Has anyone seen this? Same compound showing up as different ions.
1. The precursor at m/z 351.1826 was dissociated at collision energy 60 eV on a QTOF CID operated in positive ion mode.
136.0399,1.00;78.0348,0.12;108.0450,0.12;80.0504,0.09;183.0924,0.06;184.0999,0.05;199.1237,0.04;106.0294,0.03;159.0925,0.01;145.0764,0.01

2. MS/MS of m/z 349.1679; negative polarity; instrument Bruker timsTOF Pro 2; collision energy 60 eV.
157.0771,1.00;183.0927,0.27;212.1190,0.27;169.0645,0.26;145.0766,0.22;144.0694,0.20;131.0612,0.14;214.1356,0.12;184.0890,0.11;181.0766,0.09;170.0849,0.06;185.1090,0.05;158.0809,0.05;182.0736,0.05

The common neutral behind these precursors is 350.1753 from 351.1826 as [M+H]+, 350.1752 from 349.1679 as [M-H]-.
Q: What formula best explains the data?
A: C20H22N4O2
Q: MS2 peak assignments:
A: from the [M-H]- precursor, 212.1190 C13H14N3-; 183.0927 C12H11N2-; 157.0771 C10H9N2-; 145.0766 C9H9N2-; 144.0694 C9H8N2-
Q: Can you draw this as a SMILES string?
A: C1CC(c2nc3cc(C)ccc3[nH]2)CN(C(=O)c2cccn(C)c2=O)C1
